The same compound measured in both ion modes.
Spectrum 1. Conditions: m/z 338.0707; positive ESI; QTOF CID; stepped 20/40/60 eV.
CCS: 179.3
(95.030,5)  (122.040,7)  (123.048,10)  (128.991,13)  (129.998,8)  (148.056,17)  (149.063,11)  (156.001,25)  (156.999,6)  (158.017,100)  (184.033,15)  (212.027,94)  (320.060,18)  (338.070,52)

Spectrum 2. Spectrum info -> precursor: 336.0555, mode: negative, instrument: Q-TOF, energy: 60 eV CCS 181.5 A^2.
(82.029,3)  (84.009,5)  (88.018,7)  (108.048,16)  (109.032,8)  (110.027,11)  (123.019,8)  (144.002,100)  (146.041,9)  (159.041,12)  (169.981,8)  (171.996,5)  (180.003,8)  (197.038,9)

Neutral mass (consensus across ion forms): 337.0634 from 338.0707 as [M+H]+; 337.0628 from 336.0555 as [M-H]-
1. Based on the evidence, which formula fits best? C15H13ClFN3O3
2. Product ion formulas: from the [M+H]+ precursor, 320.060 C15H12ClFN3O2+; 212.027 C10H8ClFNO+; 158.017 C7H6ClFN+; 156.001 C7H4ClFN+; 148.056 C9H7FN+
3. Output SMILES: Cc1cc(C(=O)NC2CCN(c3ccc(F)c(Cl)c3)C2=O)on1
4. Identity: N-[1-(3-chloro-4-fluorophenyl)-2-oxopyrrolidin-3-yl]-3-methyl-1,2-oxazole-5-carboxamide
